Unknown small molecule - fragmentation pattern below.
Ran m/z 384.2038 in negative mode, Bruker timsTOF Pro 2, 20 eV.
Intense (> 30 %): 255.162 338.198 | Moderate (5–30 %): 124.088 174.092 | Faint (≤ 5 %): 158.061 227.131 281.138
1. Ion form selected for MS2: [M+HCOO]-
2. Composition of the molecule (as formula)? C19H25N5O
3. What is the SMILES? CC(C)c1nnc2n1CCN(C(C(=O)NC1CC1)c1ccccc1)C2
